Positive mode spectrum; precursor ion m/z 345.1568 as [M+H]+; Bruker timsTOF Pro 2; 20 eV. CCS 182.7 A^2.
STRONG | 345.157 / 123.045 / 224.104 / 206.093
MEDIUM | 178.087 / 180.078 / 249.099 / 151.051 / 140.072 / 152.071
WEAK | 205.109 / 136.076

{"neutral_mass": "344.1485", "precursor_ion": "C17H21N4O4+", "formula": "C17H20N4O4", "rdbe": "10", "groups": "amide, lactam, furan", "smiles": "Cc1noc(C2CC(=O)N(C3CN(C(=O)c4oc(C)cc4C)C3)C2)n1"}
